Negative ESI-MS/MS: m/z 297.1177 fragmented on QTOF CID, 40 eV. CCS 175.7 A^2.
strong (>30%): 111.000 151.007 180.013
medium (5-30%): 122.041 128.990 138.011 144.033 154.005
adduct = [M-H]-
formula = C15H20ClFN2O
smiles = CC1CCC(NC(=O)CNc2ccc(Cl)cc2F)CC1
